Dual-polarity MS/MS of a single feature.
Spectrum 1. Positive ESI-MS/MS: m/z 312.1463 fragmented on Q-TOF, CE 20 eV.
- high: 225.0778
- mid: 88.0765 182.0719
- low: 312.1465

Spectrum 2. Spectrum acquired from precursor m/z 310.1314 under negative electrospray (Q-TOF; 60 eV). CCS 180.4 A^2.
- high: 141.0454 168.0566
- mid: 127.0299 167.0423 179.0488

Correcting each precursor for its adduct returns 311.1390 from 312.1463 as [M+H]+, 311.1387 from 310.1314 as [M-H]-.
Q: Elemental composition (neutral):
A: C16H17N5O2
Q: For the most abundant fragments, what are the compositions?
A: from the [M+H]+ precursor, 225.0778 C12H9N4O+, 182.0719 C11H8N3+, 88.0765 C4H10NO+
Q: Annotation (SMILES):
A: N#Cc1cccc(-c2c[nH]c(CNC(=O)N3CCOCC3)n2)c1
